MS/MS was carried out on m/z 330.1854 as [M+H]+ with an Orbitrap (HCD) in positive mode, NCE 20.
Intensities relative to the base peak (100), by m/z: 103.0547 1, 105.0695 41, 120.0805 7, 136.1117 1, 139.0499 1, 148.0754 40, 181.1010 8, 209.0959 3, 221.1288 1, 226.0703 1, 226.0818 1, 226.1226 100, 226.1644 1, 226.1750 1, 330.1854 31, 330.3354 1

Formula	C23H23NO
Fragments	226.1226 C15H16NO+; 181.1010 C14H13+; 148.0754 C9H10NO+; 120.0805 C8H10N+; 105.0695 C8H9+
Smiles	CC(NC(=O)C(C)(c1ccccc1)c1ccccc1)c1ccccc1
